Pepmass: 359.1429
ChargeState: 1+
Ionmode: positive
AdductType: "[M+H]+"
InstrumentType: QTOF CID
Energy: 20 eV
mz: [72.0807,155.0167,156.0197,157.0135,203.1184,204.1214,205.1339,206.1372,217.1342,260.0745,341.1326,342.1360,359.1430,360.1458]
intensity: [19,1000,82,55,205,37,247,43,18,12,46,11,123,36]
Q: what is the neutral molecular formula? C19H22N2O3S
Structure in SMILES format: CCN(Cc1cc(C(=O)O)sc1C)C1CCN(c2ccccc2)C1=O
